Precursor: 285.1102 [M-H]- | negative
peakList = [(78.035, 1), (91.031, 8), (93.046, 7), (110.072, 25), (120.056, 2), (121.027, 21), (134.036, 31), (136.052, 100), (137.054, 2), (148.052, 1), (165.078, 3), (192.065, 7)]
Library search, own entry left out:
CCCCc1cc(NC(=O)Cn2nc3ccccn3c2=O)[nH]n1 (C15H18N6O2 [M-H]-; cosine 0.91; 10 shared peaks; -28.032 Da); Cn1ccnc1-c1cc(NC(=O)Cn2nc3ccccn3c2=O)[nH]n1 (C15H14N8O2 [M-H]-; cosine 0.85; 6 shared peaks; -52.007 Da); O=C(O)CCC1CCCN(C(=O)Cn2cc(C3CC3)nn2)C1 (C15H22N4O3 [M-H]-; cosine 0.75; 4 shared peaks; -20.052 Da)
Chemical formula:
C13H14N6O2
Top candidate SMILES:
CCc1cc(NC(=O)Cn2nc3ccccn3c2=O)[nH]n1
Putative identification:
N-(3-ethyl-1H-pyrazol-5-yl)-2-{3-oxo-2H,3H-[1,2,4]triazolo[4,3-a]pyridin-2-yl}acetamide
Instrument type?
Bruker timsTOF Pro 2
Which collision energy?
40 eV
Collision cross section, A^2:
171.5
